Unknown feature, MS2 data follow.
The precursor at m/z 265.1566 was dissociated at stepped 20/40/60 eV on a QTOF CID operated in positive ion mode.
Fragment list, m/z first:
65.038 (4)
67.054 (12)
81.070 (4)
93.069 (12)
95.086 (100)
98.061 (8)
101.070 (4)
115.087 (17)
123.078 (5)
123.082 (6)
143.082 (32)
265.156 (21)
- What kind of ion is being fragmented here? [M+H]+
- Computed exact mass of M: 264.1474
- What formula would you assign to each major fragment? 143.082 C6H11N2O2+, 115.087 C5H11N2O+, 95.086 C7H11+, 93.069 C7H9+, 67.054 C5H7+
- Which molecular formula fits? C14H20N2O3
- Unsaturation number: 6
- What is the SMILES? CCN(C(=O)C1=CCCCCC1)C1CC(=O)NC1=O
- Name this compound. N-(2,5-dioxopyrrolidin-3-yl)-N-ethylcyclohept-1-ene-1-carboxamide
